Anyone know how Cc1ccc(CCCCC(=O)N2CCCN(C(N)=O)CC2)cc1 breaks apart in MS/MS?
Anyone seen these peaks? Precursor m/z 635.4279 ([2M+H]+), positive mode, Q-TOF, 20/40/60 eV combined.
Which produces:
101.108 (33) (C5H13N2+)
127.087 (13) (C6H11N2O+)
131.086 (3) (C10H11+)
144.114 (12) (C6H14N3O+)
175.113 (4) (C12H15O+)
201.092 (4)
275.213 (13) (C17H27N2O+)
301.192 (19) (C18H25N2O2+)
318.219 (100) (C18H28N3O2+)
